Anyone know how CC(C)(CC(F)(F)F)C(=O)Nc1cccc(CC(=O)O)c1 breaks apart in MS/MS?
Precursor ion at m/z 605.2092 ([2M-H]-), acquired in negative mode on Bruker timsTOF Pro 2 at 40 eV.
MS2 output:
above 30% of base peak at m/z 258.1112; 218.0987.
5-30% at m/z 238.1049.
